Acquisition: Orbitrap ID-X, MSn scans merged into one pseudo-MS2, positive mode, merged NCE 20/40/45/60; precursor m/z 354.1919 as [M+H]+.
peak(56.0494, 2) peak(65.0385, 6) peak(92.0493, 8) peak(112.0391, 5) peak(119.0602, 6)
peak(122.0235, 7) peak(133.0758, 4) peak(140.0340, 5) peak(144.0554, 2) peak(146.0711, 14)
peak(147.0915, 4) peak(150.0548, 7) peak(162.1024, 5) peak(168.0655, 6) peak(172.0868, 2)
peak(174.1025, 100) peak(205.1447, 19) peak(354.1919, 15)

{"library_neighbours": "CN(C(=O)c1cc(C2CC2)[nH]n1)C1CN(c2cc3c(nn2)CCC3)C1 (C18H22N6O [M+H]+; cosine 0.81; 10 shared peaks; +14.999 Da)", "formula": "C19H23N5O2", "fragments": "205.1447 C11H17N4+; 174.1025 C10H12N3+; 146.0711 C8H8N3+; 122.0235 C6H4NO2+; 92.0493 C6H6N+", "smiles": "CCOc1ncccc1C(=O)N(C)C1CN(c2cc3c(nn2)CCC3)C1"}
